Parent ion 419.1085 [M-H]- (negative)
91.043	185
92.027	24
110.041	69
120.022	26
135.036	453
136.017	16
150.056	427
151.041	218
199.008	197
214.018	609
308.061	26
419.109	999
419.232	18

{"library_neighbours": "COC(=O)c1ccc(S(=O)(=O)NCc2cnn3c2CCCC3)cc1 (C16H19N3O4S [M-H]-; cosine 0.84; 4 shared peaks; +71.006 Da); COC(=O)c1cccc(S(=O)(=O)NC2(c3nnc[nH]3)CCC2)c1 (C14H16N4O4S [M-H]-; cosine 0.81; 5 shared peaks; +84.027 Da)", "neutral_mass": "420.1155", "candidate_formulas": "C18H15F3N6O3 (0.0 ppm), C24H16N6S (+0.1 ppm), C20H21FN2O5S (+0.6 ppm); 236 CHNOPSFCl formulas within 10 ppm", "formula": "C20H21FN2O5S", "smiles": "COC(=O)c1ccc(S(=O)(=O)N2CCC(C(=O)Nc3ccc(F)cc3)CC2)cc1", "instrument": "Bruker timsTOF Pro 2", "collision_energy": "stepped 20/40/60 eV", "ccs": "190.3"}
